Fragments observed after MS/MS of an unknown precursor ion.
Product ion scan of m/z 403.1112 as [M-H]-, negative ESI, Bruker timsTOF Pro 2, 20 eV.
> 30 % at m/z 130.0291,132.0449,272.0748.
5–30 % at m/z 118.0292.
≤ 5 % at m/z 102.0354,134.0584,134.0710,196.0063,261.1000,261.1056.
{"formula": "C23H20N2O3S", "smiles": "O=S(=O)(Cc1noc2ccccc12)N1CCc2ccccc2C1c1ccccc1"}
